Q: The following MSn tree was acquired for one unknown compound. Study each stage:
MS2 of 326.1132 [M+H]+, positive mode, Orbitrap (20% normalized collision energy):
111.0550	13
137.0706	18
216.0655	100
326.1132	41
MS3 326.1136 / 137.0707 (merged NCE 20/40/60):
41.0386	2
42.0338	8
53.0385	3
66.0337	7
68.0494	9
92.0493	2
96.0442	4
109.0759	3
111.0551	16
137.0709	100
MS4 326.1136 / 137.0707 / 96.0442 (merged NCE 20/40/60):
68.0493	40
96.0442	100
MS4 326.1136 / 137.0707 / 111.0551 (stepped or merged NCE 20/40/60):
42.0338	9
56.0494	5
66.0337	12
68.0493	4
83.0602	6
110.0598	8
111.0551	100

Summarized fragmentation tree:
C17H16N3O4+, minus C10H7NO3 gives C7H9N2O+, minus C2H3N gives C5H6NO+
C17H16N3O4+, minus C10H7NO3 gives C7H9N2O+, minus C2H2 gives C5H7N2O+
Neutral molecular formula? C17H15N3O4. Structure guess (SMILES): Cc1ccc(=O)n(CCNC(=O)c2cc(=O)c3ccccc3o2)n1.
